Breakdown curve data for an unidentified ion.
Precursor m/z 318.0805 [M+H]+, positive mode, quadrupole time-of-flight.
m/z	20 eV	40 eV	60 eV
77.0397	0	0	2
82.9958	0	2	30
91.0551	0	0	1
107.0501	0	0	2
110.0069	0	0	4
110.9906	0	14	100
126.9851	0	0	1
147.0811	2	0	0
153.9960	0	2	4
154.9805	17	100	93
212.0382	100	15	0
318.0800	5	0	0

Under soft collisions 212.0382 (C9H10NO3S+) leads; under hard collisions 110.9906 (C5H3OS+) leads.
Question: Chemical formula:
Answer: C16H15NO4S
Question: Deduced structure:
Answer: c1cc(C(=O)O)sc1C(=O)N1Cc2ccccc2OCC1C
